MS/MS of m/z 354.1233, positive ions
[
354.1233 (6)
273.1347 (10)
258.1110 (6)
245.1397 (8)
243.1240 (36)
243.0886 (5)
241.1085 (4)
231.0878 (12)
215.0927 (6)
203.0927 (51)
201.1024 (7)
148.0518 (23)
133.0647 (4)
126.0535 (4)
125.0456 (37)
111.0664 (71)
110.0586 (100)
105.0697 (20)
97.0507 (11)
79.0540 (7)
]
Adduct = [M+H]+
Neutral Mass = 353.1158
Candidate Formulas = C12H13F2N9O2 (0.0 ppm), C14H19N5O4S (+0.7 ppm), C12H21F2N5OS2 (+1.3 ppm); 42 CHNOPSFCl formulas within 5 ppm
Formula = C14H19N5O4S
Smiles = COc1cc(C(C)C)c(Oc2cnc(N)nc2N)cc1S(N)(=O)=O
Name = Gefapixant
Instrument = Orbitrap ID-X
Collision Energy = 45% (normalized)
